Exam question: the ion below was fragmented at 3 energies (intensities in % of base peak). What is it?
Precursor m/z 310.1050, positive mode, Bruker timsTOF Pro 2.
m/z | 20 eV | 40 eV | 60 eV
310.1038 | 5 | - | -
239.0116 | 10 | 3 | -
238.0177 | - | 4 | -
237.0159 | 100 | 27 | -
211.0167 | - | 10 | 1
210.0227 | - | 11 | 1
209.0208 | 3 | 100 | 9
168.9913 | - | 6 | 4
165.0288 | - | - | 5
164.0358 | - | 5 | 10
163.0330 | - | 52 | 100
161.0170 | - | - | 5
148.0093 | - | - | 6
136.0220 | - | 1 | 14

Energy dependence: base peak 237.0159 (C10H9N2OS2+) at low CE -> 163.0330 (C8H7N2S+) at high CE.
1. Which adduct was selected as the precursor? [M+H]+
2. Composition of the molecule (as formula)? C14H19N3OS2
3. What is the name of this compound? N-tert-butyl-2-({5,6-dimethylthieno[2,3-d]pyrimidin-4-yl}sulfanyl)acetamide
4. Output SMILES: Cc1sc2ncnc(SCC(=O)NC(C)(C)C)c2c1C
